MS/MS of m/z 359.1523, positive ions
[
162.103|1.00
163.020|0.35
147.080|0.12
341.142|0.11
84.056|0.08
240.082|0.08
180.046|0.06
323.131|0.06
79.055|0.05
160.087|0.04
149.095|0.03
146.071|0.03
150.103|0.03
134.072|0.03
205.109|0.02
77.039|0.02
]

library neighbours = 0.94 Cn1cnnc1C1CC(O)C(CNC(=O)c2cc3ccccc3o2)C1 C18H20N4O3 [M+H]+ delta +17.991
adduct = [M+H]+
neutral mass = 358.1441
formula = C18H19FN4O3
neutral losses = H2O (water) to 341.142; H4O2 (two waters) to 323.131
smiles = Cn1cnnc1C1CC(O)C(CNC(=O)c2cc3cccc(F)c3o2)C1
instrument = Bruker timsTOF Pro 2
collision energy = 40 eV
ccs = 186.9
